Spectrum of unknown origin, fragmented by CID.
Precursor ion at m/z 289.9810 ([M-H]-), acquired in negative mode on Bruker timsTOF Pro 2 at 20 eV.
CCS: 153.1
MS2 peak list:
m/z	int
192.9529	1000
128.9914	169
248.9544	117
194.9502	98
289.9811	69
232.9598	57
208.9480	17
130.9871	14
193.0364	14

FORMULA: C9H7ClFN3O3S
SMILES: Cc1nonc1NS(=O)(=O)c1ccc(F)cc1Cl
